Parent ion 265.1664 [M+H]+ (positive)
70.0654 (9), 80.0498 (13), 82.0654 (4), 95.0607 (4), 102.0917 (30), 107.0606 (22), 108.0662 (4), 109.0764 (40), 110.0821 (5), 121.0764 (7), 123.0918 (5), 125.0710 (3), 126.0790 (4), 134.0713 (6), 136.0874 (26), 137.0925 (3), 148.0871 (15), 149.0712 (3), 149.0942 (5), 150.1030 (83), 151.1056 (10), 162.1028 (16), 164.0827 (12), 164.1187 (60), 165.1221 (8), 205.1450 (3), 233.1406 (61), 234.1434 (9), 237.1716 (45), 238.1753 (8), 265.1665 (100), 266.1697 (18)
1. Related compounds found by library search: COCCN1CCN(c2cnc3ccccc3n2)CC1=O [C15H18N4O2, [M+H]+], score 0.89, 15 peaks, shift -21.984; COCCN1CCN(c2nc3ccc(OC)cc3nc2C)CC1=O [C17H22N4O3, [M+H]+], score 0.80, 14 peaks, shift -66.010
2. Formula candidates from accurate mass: C13H20N4O2 (+1.9 ppm), C10H21FN4O3 (-2.4 ppm), C11H25N2O3P (-4.4 ppm), C8H21ClN8 (+5.1 ppm); 7 CHNOPSFCl formulas within 10 ppm
3. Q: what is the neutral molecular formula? C13H20N4O2
4. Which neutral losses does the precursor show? CO (carbon monoxide) to 237.1716; CH4O (methanol) to 233.1406
5. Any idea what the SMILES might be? COCCN1CCN(c2nc(C)cnc2C)CC1=O
6. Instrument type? Bruker timsTOF Pro 2
7. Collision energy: stepped 20/40/60 eV
8. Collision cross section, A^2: 165.4
